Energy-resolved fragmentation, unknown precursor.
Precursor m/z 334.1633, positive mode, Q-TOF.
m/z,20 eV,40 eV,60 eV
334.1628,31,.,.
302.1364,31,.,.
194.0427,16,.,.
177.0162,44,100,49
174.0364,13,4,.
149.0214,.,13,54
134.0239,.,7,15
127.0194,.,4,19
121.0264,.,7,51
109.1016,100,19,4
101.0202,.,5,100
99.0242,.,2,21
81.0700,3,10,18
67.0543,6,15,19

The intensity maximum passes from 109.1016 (C8H13+) at low energy to 101.0202 (C5H3F2+) at high energy.
adduct	[M+H]+
formula	C16H22F3NO3
smiles	C1(CC)(CC)C(NC(=O)c2cc(C)oc2C(F)(F)F)CC1OC
